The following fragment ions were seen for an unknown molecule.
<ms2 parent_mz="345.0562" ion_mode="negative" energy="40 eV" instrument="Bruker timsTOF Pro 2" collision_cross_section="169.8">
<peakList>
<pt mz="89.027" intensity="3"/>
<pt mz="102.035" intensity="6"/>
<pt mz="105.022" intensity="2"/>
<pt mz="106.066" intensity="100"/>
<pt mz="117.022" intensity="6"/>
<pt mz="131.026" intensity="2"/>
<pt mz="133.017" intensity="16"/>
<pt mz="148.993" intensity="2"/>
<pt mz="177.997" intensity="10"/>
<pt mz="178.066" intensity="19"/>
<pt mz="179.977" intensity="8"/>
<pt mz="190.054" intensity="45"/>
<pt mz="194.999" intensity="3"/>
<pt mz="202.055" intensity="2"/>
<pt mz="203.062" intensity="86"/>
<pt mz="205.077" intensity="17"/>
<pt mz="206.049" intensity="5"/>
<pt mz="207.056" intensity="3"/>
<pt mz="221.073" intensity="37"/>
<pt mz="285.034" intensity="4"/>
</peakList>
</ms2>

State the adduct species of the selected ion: [M-H]-. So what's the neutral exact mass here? 346.0623. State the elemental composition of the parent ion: C16H13N2O5S-. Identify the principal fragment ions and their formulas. 177.997 C8H4NO2S-; 133.017 C7H3NO2-; 106.066 C7H8N-. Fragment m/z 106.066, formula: C7H8N-. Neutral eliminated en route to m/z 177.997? C8H9NO3. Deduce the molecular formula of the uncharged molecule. C16H14N2O5S. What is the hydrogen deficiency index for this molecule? 11. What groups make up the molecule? carboxylic acid, methoxy, aniline nitrogen, nitrile, sulfonamide, benzene ring. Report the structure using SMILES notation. COc1cc(C#N)ccc1S(=O)(=O)N(C)c1ccccc1C(=O)O.
